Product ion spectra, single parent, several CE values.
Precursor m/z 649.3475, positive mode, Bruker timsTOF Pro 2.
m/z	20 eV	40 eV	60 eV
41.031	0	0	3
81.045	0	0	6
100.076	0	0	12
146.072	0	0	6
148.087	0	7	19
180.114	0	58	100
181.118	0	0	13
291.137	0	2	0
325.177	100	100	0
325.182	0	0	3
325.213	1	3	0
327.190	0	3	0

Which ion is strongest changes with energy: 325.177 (C17H21N6O+) at the low end, 180.114 (C9H14N3O+) at the high end.
Fragmented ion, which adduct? [2M+H]+
Which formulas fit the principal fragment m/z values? 325.177 C17H21N6O+; 180.114 C9H14N3O+; 148.087 C8H10N3+; 100.076 C5H10NO+
Elemental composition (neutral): C17H20N6O
Annotation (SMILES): COC1CC(c2nc(-c3cccnc3)c[nH]2)N(Cc2ccn[nH]2)C1
